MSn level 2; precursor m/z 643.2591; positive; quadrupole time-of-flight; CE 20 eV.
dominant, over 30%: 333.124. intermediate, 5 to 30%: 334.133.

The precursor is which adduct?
[2M+Na]+
Molecular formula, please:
C15H22N2O3S
